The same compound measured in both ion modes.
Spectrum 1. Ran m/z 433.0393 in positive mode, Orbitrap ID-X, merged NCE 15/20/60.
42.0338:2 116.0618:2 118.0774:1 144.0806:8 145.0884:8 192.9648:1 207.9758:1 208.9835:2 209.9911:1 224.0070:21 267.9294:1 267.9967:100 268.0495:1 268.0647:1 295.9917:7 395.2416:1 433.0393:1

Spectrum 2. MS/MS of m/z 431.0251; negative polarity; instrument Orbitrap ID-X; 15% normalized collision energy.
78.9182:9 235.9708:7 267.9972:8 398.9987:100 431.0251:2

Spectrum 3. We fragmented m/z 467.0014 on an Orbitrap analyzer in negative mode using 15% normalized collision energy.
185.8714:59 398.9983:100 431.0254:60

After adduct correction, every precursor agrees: 432.0320 from 433.0393 as [M+H]+; 432.0324 from 431.0251 as [M-H]-; 432.0320 from 467.0014 as [M+Cl]-.
Empirical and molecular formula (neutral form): C19H17BrN2O5
Formula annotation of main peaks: from the [M+Cl]- precursor, 431.0254 C19H16BrN2O5-; 398.9983 C18H12BrN2O4-
Inferred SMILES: COC(=O)N1CCc2ccc(Br)cc2C1C(=O)Nc1ccc2c(c1)OCO2
